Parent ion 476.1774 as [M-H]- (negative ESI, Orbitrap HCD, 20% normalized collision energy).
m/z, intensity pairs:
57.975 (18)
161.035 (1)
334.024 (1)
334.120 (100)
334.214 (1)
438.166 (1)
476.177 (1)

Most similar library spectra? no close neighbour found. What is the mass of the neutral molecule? 477.1835. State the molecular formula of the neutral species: C25H27N5O3S. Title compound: N-(3-{[2-(5-METHOXY-1H-INDOL-3-YL)ETHYL]CARBAMOYL}PHENYL)-5-(2-METHYLPROPYL)-1,3,4-THIADIAZOLE-2-CARBOXAMIDE. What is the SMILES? COc1ccc2[nH]cc(CCNC(=O)c3cccc(NC(=O)c4nnc(CC(C)C)s4)c3)c2c1.
